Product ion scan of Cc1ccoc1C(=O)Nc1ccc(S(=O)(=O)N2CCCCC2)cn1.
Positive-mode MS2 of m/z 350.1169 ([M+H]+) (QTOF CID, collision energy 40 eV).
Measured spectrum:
STRONG [> 30 %]: 109.029
MEDIUM [5–30 %]: 84.081, 148.043, 219.077, 332.107
WEAK [≤ 5 %]: 78.034, 83.050, 121.040, 185.002, 185.072
